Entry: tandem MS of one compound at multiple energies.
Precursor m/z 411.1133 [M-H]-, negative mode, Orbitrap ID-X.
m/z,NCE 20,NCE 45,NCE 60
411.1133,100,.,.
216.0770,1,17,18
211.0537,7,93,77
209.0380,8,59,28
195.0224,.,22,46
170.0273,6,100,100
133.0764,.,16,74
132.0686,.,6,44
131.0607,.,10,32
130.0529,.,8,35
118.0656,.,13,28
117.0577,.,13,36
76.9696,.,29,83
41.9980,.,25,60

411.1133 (C20H19N4O4S-) rules the low-energy spectrum, and 170.0273 (C7H8NO2S-) rules the high-energy one.
Identify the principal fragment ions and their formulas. 211.0537 C9H11N2O2S-; 209.0380 C9H9N2O2S-; 195.0224 C8H7N2O2S-; 170.0273 C7H8NO2S-; 133.0764 C8H9N2-; 132.0686 C8H8N2-; 131.0607 C8H7N2-; 130.0529 C8H6N2-. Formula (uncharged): C20H20N4O4S. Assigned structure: CC(=NNC(=O)c1c(-c2ccccc2)noc1C)c1ccc(NS(C)(=O)=O)cc1.
